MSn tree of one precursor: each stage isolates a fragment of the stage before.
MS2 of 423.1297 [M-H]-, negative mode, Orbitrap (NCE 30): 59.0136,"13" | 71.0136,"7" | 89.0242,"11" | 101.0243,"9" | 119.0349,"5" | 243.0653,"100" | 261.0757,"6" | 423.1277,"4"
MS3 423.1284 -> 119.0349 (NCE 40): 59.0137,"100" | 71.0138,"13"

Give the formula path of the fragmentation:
C20H23O10- -(C16H16O6)-> C4H7O4-
formula: C20H24O10
smiles: OC1C(OC(C)(C)C2Cc3cc4ccc(=O)oc4c(O)c3O2)OC(CO)C(O)C1O
name: Isorutarin
main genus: Ruta
